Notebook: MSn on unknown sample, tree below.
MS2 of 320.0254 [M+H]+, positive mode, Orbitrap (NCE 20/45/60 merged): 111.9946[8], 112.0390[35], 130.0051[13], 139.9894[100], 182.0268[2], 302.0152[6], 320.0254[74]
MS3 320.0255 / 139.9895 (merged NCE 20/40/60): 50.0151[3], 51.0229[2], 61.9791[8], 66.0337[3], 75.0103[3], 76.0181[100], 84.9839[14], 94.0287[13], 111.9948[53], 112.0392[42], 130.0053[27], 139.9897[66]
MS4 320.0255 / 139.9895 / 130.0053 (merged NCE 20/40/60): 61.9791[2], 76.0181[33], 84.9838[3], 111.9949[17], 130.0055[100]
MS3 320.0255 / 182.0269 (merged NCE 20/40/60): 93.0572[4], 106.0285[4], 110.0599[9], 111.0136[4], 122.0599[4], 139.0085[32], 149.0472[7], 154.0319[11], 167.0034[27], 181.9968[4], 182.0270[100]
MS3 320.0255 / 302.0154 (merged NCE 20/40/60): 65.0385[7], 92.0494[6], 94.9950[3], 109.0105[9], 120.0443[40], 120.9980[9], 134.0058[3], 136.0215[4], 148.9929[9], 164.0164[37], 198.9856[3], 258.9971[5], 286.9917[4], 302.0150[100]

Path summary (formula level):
C14H11ClN3O2S+, minus C8H8N2OS gives C6H3ClNO+
C14H11ClN3O2S+, minus H2O gives C14H9ClN3OS+
- Composition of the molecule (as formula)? C14H10ClN3O2S
- Annotated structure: COc1ccc2nc(NC(=O)c3cccnc3Cl)sc2c1
